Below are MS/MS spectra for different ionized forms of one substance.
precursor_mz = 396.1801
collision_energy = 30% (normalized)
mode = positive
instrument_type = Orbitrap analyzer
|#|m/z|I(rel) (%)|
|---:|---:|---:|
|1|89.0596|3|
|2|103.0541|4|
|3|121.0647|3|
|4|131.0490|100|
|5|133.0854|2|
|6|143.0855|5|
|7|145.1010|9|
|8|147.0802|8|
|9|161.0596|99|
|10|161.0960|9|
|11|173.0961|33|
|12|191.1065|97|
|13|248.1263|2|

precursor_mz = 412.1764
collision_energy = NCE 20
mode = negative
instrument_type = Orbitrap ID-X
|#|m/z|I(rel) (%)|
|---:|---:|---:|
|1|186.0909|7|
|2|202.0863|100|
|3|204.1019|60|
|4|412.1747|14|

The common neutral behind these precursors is 413.1834 from 396.1801 as [M+H-H2O]+; 413.1837 from 412.1764 as [M-H]-.
Formula	C23H27NO6
Smiles	COc1ccccc1C1(C(=O)NCCC(O)c2ccc3c(c2)OCO3)CCOCC1
